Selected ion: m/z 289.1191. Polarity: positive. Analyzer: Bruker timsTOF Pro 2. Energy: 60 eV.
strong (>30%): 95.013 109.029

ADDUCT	[M+H]+
FORMULA	C15H16N2O4
NAME	1-(furan-3-carbonyl)-4-(5-methylfuran-2-carbonyl)piperazine
SMILES	o1ccc(C(=O)N2CCN(C(=O)c3ccc(C)o3)CC2)c1
